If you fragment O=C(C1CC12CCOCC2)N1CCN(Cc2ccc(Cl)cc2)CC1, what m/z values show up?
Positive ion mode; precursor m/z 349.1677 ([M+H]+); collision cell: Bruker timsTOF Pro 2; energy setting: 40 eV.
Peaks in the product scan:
+++ (above 30% of base peak):
211.1002 [C11H16ClN2+],125.0156 [C7H6Cl+],93.0701 [C7H9+],91.0545 [C7H7+],77.0387 [C6H5+]
++ (5-30%):
85.0761 [C4H9N2+]
+ (below 5%):
175.1234 [C11H15N2+],121.0648 [C8H9O+],103.0539 [C8H7+],81.0702 [C6H9+]
Collision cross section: 183.2
